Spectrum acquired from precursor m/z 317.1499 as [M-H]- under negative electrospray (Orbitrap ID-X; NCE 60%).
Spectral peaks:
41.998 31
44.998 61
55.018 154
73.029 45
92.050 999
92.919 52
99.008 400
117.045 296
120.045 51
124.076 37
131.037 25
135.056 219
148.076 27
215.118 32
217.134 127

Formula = C17H22N2O4
Name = 4-[2-(1-azepanylcarbonyl)anilino]-4-oxobutanoic acid
Smiles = O=C(O)CCC(=O)Nc1ccccc1C(=O)N1CCCCCC1
